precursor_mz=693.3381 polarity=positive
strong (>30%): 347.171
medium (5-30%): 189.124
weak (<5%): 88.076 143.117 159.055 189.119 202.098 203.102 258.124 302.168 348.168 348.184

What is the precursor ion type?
[2M+H]+
Predicted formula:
C17H22N4O4
Major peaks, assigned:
347.171 C17H23N4O4+, 189.124 C8H17N2O3+, 159.055 C9H7N2O+, 88.076 C4H10NO+
SMILES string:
Cc1ccc2[nH]nc(C(=O)N3CCOC(CN(C)CC(=O)O)C3)c2c1
Instrument:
Bruker timsTOF Pro 2
Which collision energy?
stepped 20/40/60 eV
Collision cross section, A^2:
257.0
